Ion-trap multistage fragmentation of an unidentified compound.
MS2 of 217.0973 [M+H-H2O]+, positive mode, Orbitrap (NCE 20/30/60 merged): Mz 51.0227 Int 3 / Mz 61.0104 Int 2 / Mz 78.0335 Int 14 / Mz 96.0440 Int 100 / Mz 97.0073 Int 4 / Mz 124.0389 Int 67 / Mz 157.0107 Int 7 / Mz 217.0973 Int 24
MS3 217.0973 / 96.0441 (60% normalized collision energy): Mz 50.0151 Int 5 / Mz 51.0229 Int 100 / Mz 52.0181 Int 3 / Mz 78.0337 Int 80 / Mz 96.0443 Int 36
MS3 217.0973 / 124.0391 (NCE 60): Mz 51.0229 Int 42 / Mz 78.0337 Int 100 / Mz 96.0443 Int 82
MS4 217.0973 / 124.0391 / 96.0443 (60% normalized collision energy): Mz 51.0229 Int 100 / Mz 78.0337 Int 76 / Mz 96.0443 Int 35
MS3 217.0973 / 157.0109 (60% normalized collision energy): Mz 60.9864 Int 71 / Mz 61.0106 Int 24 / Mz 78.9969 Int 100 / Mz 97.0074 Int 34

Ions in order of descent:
C12H13N2O2+, minus C7H7NO gives C5H6NO+
C12H13N2O2+, minus C6H7N gives C6H6NO2+, minus CO gives C5H6NO+
1. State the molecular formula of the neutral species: C12H14N2O3
2. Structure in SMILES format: O=C(O)C1CCCN(C(=O)c2ccccn2)C1
